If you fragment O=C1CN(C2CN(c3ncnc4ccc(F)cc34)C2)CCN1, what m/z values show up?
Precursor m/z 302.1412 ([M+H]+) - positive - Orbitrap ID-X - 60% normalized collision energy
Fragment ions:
>30% at m/z 176.0619 / 85.0759.
5-30% at m/z 149.0509 / 56.0494 / 202.0775 / 111.0916 / 147.0352 / 82.0650 / 190.0775.
<5% at m/z 58.0650 / 44.0495 / 188.0619 / 113.0709 / 175.0539.
